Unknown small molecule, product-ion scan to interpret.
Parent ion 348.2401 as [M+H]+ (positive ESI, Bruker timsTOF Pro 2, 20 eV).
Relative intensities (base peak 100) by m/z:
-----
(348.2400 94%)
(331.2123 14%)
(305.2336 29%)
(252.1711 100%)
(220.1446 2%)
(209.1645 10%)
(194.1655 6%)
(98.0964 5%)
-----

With [M+H]+ as the ion type, we get M = 348.2401 - 1.0073 = 347.2328.
14 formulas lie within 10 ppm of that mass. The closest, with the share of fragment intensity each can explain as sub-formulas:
C15H30FN5O3 -1.3 ppm, 38%
C18H29N5O2 +2.0 ppm, 100%
C16H34N3O3P -2.8 ppm, 38%
C13H30ClN9 +4.5 ppm, 83%
C16H28F3N5 +9.1 ppm, 83%
Only C18H29N5O2 explains m/z 305.2336, assigning it to C17H29N4O+; C13H30ClN9 does not.
Formula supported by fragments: C18H29N5O2, +2.0 ppm, RDBE 7.
Key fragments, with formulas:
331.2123 C18H27N4O2+, loss of ammonia (H3N)
305.2336 C17H29N4O+, loss of isocyanic acid (CHNO)
252.1711 C13H22N3O2+, loss of C5H8N2
209.1645 C12H21N2O+, loss of C6H9N3O
194.1655 C11H20N3+, loss of C7H10N2O2
Substructure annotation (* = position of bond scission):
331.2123 *C(=O)N1CCCC(C(=O)N2CCCCC2Cn2nc(C)cc2C)C1
305.2336 *N1CCCC(C(=O)N2CCCCC2Cn2nc(C)cc2C)C1
252.1711 *CC1CCCCN1C(=O)C1CCCN(C(N)=O)C1
209.1645 *CC1CCCCN1C(=O)C1CCCN(*)C1
The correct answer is 3-{2-[(3,5-dimethyl-1H-pyrazol-1-yl)methyl]piperidine-1-carbonyl}piperidine-1-carboxamide, C18H29N5O2, SMILES Cc1cc(C)n(CC2CCCCN2C(=O)C2CCCN(C(N)=O)C2)n1.
